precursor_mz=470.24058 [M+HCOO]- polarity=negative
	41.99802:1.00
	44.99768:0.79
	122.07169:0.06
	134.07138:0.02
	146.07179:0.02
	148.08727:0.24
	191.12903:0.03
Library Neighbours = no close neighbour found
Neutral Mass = 425.2427
Formula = C23H31N5O3
Fragments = 122.07169 C6H8N3-, 41.99802 CNO-
Groups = amide; methoxy; benzene ring; piperazine
Smiles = C(=O)(CC(C)Cc1ccccc1OC)N1CCN(c2nnc(C)c(C)c2C(N)=O)CC1
Instrument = Orbitrap ID-X
Collision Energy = NCE 60%
